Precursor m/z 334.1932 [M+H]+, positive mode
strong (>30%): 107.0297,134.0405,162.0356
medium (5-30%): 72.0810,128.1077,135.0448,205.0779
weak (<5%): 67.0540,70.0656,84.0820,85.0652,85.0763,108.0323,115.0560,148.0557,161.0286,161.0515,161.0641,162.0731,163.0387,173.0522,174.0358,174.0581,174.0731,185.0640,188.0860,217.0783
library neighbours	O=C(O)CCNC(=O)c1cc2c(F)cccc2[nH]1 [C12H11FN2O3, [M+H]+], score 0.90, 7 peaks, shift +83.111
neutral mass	333.1853
formula	C18H24FN3O2
fragments	205.0779 C11H10FN2O+, 162.0356 C9H5FNO+, 134.0405 C8H5FN+
smiles	N(C)(C)CCN(CC1CCCO1)C(=O)c1cc2c(F)cccc2[nH]1
instrument	Bruker timsTOF Pro 2
collision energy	60 eV
ccs	182.1
